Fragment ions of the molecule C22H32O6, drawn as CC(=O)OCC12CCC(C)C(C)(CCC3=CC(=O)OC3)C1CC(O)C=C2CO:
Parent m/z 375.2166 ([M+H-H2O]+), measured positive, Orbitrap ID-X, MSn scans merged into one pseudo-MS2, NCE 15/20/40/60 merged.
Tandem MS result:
Ion m/z | Height
--- | ---
67.054 | 13
79.054 | 15
81.070 | 10
91.054 | 21
93.070 | 18
95.085 | 10
105.070 | 26
107.085 | 9
117.070 | 8
119.085 | 11
121.065 | 9
131.085 | 13
145.101 | 10
205.122 | 9
297.185 | 40
315.195 | 100
